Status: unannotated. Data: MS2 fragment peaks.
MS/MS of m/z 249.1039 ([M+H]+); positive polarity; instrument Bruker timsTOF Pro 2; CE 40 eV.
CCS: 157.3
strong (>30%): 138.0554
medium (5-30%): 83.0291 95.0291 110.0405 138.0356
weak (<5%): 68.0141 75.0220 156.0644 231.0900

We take [M+H]+, so the intact neutral weighs 249.1039 - 1.0073 = 248.0966 Da.
Accurate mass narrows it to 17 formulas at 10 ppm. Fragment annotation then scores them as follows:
C13H13FN2O2 +2.1 ppm, 98%
C6H10F2N8O +8.3 ppm, 100%
C8H16N4O3S +9.3 ppm, 99%
No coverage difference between C13H13FN2O2 and C6H10F2N8O was observed; formula = C13H13FN2O2 (+2.1 ppm, RDBE 8).
Interpretation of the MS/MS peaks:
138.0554 C7H8NO2+, loss of C6H6FN
138.0356 C7H5FNO+, loss of C6H9NO
110.0405 C6H5FN+, loss of C7H9NO2
95.0291 C6H4F+, loss of C7H10N2O2
Annotated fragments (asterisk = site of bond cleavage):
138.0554 *C(=O)c1cc(C(C)C)on1
138.0356 *C(=O)Nc1cccc(F)c1
110.0405 *Nc1cccc(F)c1
95.0291 *c1cccc(F)c1
Conclusion: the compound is CC(C)c1cc(C(=O)Nc2cccc(F)c2)no1, formula C13H13FN2O2.
